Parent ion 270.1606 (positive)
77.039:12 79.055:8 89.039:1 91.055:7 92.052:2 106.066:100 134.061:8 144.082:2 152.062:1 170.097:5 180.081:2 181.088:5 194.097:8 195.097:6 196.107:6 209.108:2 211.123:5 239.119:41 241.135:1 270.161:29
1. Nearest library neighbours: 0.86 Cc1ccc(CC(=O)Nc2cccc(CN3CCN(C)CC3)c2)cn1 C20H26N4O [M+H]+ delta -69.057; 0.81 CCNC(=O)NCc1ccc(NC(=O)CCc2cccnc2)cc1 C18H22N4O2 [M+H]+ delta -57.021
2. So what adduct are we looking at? [M+H]+
3. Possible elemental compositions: C16H19N3O (+1.9 ppm), C14H24NO2P (-4.2 ppm), C8H23N5O3S (+4.3 ppm), C9H16FN9 (+7.6 ppm), C12H25ClFNO2 (-9.1 ppm); 11 CHNOPSFCl formulas within 10 ppm
4. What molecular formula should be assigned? C16H19N3O
5. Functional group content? amide; secondary amine; benzene ring; pyridine
6. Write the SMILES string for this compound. CNCc1cccc(NC(=O)Cc2ccc(C)nc2)c1
7. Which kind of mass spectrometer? Bruker timsTOF Pro 2
8. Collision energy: 20/40/60 eV combined
9. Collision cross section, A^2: 158.0
